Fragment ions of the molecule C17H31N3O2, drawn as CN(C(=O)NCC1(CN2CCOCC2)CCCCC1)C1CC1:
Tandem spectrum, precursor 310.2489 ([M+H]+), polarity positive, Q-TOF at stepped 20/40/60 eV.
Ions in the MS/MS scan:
{88.0763; 0.076 | 98.0607; 0.089 | 100.0762; 0.024 | 109.1017; 0.041 | 196.1704; 0.025 | 223.1815; 0.090 | 239.1760; 0.979 | 310.2497; 1.000}
CCS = 173.1
